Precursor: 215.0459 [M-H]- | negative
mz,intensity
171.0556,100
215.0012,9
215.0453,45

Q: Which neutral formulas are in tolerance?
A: C9H10F2N2S (-0.5 ppm), C8H12ClF3O (+1.4 ppm), C11H8N2O3 (-1.5 ppm), C7H12F3O2P (+2.2 ppm), C6H9ClN6O (+2.5 ppm); 6 CHNOPSFCl formulas within 5 ppm
Q: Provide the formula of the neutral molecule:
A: C11H8N2O3
Q: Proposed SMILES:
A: O=C(O)c1ccc(-c2ccccn2)[nH]c1=O
Q: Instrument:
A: Orbitrap ID-X
Q: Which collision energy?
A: NCE 20
